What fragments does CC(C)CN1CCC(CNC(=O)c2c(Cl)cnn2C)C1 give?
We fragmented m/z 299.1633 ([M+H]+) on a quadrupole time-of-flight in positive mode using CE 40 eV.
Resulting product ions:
mass <- c(82.0659, 84.0815, 86.0972, 117.0219, 126.1283, 129.0218, 138.1281, 140.1440, 143.0012, 145.0167, 156.0330, 172.0276, 214.0749, 226.0744, 243.1013, 299.1643)
intensity <- c(0.07, 0.20, 0.04, 0.07, 0.02, 0.03, 0.07, 0.06, 1.00, 0.03, 0.12, 0.02, 0.07, 0.02, 0.16, 0.11)
label <- c("C5H8N+", "C5H10N+", "C5H12N+", "C4H6ClN2+", "C8H16N+", NA, "C9H16N+", "C9H18N+", "C5H4ClN2O+", "C5H6ClN2O+", "C6H7ClN3+", "C6H7ClN3O+", "C9H13ClN3O+", "C10H13ClN3O+", "C10H16ClN4O+", "C14H24ClN4O+")
